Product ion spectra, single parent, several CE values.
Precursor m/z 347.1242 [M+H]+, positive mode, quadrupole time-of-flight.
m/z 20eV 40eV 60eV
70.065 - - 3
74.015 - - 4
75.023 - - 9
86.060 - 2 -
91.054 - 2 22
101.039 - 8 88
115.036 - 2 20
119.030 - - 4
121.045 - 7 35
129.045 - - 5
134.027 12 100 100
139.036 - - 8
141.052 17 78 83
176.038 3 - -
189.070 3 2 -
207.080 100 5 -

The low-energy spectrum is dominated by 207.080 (C7H15N2O3S+), the high-energy spectrum by 134.027 (C4H8NO2S+).
Peak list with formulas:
207.080 C7H15N2O3S+; 141.052 C8H7F2+; 134.027 C4H8NO2S+; 121.045 C8H6F+; 115.036 C6H5F2+; 101.039 C8H5+; 91.054 C7H7+
Molecular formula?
C15H20F2N2O3S
Identify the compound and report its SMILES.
CC(c1ccc(F)c(F)c1)N(C)C(=O)CCN1CCCS1(=O)=O
